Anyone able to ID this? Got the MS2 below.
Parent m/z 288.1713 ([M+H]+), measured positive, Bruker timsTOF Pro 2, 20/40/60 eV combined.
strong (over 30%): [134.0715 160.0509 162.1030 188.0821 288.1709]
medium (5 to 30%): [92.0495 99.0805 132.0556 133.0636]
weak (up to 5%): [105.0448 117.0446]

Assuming [M+H]+, what neutral mass results? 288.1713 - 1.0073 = 287.1640 Da.
With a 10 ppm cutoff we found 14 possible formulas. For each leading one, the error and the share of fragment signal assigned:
C16H21N3O2 +2.3 ppm, 100%
C14H26NO3P -3.5 ppm, 95%
C15H26ClNO2 -4.1 ppm, 90%
Fragment-based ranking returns C16H21N3O2; error = +2.3 ppm, RDBE = 8.
Working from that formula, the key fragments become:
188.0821 C10H10N3O+, loss of C6H12O
162.1030 C9H12N3+, loss of C7H10O2
160.0509 C8H6N3O+, loss of C8H16O
134.0715 C7H8N3+, loss of C9H14O2
132.0556 C7H6N3+, loss of C9H16O2
99.0805 C6H11O+, loss of C10H11N3O
92.0495 C6H6N+, loss of C10H16N2O2
For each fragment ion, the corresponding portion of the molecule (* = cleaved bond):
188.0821 *C(=O)Nc1nc2ccccc2n1CC
162.1030 *Nc1nc2ccccc2n1CC
160.0509 *C(=O)Nc1nc2ccccc2n1*
134.0715 *Nc1nc2ccccc2n1*
The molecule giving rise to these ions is CCn1c(NC(=O)C2CCCOC2C)nc2ccccc21 (C16H21N3O2).
